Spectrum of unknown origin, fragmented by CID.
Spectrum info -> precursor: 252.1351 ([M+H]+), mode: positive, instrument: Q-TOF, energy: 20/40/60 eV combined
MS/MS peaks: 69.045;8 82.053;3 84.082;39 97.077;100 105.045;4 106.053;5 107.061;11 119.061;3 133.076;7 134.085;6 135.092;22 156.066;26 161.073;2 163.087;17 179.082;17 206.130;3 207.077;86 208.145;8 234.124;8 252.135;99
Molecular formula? C12H17N3O3. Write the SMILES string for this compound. C1(C(=O)O)CC(=O)N(CC)C1c1nccn1CC.
